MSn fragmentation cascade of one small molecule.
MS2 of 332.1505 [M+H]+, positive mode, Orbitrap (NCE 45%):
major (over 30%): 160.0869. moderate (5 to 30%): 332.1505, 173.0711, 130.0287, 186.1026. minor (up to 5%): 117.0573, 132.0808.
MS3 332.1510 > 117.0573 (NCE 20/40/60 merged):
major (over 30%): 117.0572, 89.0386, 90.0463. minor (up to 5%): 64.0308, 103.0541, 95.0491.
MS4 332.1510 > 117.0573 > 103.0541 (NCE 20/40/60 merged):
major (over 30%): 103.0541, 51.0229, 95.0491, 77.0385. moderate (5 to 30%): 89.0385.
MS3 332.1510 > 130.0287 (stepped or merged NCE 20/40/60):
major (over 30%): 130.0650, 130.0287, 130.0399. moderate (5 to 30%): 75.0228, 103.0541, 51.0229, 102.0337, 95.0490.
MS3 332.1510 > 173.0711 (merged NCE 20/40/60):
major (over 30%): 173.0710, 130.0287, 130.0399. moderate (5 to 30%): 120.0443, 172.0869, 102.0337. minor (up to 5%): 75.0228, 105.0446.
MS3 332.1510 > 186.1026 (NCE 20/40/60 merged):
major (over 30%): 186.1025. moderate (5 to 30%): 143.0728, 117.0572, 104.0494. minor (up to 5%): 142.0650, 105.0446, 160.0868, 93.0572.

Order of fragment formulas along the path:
C19H18N5O+ -(C11H11N4O)-> C8H7N+ -(N)-> C8H7+
C19H18N5O+ -(C11H14N4)-> C8H4NO+
C19H18N5O+ -(C9H9N3)-> C10H9N2O+
C19H18N5O+ -(C8H6N2O)-> C11H12N3+
Q: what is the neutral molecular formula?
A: C19H17N5O
Q: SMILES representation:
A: Cc1cc(-c2ccncc2)nn1CCNC(=O)c1cccc(C#N)c1
